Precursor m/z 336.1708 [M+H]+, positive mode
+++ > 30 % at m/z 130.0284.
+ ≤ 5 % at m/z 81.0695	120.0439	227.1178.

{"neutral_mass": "335.1634", "formula": "C20H21N3O2", "groups": "amide; nitrile; benzene ring; pyridine; piperidine", "smiles": "Cc1cccc(OCC2CCCN(C(=O)c3cccc(C#N)c3)C2)n1", "instrument": "Orbitrap ID-X", "collision_energy": "NCE 60"}
